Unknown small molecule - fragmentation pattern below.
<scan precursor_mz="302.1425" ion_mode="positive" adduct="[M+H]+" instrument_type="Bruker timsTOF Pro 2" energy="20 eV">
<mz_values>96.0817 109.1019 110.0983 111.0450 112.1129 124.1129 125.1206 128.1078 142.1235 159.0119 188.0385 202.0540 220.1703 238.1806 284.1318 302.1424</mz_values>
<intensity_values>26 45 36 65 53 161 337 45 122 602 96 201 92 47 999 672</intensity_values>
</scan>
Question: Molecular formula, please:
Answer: C14H23NO4S
Question: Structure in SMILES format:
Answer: Cc1cc(S(=O)(=O)N2CCCC(CCO)CC2)c(C)o1
